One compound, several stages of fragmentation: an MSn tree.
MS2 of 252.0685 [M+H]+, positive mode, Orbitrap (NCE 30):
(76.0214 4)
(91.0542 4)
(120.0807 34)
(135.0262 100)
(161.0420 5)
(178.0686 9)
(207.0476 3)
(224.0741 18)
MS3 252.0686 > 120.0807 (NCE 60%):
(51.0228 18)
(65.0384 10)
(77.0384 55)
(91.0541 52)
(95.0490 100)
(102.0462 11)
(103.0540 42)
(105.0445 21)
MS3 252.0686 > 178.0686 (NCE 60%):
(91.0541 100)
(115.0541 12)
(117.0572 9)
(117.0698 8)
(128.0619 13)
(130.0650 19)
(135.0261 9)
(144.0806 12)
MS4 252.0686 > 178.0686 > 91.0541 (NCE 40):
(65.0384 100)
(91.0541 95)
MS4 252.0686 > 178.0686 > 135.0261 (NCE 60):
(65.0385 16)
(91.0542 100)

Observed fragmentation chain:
C12H14NO3S+ -(C4H4O3S)-> C8H10N+
C12H14NO3S+ -(C2H2O3)-> C10H12NS+ -(C3H5NS)-> C7H7+
C12H14NO3S+ -(C2H2O3)-> C10H12NS+ -(C2H5N)-> C8H7S+
Chemical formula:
C12H13NO3S
Assigned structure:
O=C(O)C1CSC(Cc2ccccc2)C(=O)N1
